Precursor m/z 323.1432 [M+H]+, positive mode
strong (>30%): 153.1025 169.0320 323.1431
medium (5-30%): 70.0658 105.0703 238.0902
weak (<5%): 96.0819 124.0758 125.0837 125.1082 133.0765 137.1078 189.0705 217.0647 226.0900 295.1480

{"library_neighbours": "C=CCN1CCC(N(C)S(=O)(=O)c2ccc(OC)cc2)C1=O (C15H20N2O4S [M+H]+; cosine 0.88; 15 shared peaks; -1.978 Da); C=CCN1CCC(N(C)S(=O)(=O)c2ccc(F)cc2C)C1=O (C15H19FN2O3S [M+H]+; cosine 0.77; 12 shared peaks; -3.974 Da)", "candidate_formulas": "C16H20ClFN4 (-0.4 ppm), C16H22N2O3S (+2.5 ppm), C15H25Cl2FN2 (-6.1 ppm); 45 CHNOPSFCl formulas within 10 ppm", "formula": "C16H22N2O3S", "smiles": "O=S(=O)(c1ccc(C)c(C)c1)N(C)C1CCN(CC=C)C1=O", "instrument": "Bruker timsTOF Pro 2", "collision_energy": "20 eV", "ccs": "175.2"}
